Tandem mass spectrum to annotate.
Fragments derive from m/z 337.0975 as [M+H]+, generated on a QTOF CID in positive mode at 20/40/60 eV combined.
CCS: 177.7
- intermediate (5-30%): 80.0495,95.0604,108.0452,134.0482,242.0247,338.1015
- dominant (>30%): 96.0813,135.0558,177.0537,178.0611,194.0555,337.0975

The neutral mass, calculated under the [M+H]+ assumption, is 337.0975 - 1.0073 = 336.0902 Da.
Entry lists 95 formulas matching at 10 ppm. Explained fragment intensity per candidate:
C14H14ClFN6O +0.2 ppm, 97%
C11H17FN4O5S -0.4 ppm, 97%
C14H13F5N2O2 +1.5 ppm, 97%
C12H10F2N8O2 +2.2 ppm, 97%
C14H16N4O4S +3.0 ppm, 97%
Candidates C14H16N4O4S and C14H13F5N2O2 explain the spectrum equally; C14H16N4O4S is correct (+3.0 ppm, RDBE 9).
Fragment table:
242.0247 C8H8N3O4S+, loss of C6H9N
178.0611 C8H8N3O2+, loss of C6H9NO2S
96.0813 C6H10N+, loss of C8H7N3O4S
Cleaved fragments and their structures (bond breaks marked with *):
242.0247 *S(=O)(=O)c1cnc2c(c1)c(=O)[nH]c(=O)n2C
178.0611 *c1cnc2c(c1)c(=O)[nH]c(=O)n2C
96.0813 *N(CC=C)CC=C
These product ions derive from Cn1c(=O)[nH]c(=O)c2cc(S(=O)(=O)N(CC=C)CC=C)cnc21, molecular formula C14H16N4O4S.
